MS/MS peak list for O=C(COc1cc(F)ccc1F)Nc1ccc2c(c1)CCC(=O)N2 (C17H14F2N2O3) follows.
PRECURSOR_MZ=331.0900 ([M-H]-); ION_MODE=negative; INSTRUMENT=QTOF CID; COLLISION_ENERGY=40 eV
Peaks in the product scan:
89.003, 50
109.009, 71
129.015, 999
161.073, 24
253.078, 73
255.093, 99
269.074, 28
273.085, 93
Collision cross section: 192.0
